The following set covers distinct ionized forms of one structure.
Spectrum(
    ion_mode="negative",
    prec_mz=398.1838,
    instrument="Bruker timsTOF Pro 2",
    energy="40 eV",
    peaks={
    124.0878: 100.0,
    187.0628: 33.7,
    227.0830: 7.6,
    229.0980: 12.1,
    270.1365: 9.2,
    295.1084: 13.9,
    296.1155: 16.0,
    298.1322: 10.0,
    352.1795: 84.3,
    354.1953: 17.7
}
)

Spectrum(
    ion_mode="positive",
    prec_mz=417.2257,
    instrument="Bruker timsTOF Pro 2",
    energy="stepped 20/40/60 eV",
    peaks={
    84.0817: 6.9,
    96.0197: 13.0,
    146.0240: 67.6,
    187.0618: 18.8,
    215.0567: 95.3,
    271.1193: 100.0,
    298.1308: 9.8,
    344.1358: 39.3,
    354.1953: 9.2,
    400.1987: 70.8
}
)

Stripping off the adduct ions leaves 399.1911 from 398.1838 as [M-H]-, 399.1919 from 417.2257 as [M+NH4]+.
{"formula": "C20H25N5O4", "fragments": "from the [M+NH4]+ precursor, 400.1987 C20H26N5O4+; 344.1358 C16H18N5O4+; 271.1193 C14H15N4O2+; 215.0567 C10H7N4O2+; 146.0240 C8H4NO2+", "smiles": "CC(C)(C)n1cnc(C(=O)Nc2cccc(C(=O)N3CCCCC3C(=O)O)c2)n1"}
